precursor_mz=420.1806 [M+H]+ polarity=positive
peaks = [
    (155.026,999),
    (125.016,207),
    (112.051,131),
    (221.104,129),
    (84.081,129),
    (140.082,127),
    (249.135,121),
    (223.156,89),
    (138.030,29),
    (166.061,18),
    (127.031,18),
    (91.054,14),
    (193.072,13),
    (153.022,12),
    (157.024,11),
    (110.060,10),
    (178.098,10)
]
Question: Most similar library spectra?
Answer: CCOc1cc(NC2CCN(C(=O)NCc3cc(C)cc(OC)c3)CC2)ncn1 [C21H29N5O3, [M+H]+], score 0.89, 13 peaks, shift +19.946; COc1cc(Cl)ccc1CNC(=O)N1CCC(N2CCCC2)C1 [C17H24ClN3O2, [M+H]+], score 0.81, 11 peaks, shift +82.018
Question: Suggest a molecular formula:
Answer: C20H26ClN5O3
Question: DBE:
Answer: 10
Question: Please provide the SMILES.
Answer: CCOc1cc(NC2CCN(C(=O)NCc3ccc(Cl)cc3OC)CC2)ncn1
Question: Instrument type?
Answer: Bruker timsTOF Pro 2
Question: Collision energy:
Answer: 40 eV
Question: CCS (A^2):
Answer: 189.9
